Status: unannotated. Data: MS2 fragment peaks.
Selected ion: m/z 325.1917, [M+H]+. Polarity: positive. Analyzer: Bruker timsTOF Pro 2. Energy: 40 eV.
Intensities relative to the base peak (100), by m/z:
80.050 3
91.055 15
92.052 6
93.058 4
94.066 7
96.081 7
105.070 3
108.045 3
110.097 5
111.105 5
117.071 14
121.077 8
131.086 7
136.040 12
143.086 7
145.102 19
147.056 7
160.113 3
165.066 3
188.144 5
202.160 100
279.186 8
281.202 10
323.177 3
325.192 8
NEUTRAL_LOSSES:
CO2 (carbon dioxide) to 281.202, CH2O2 (formic acid (or H2O + CO)) to 279.186
Q: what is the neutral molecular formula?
C20H24N2O2
Structure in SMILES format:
c1cccc(CCC2(C)CCN(Cc3ncccc3C(=O)O)C2)c1
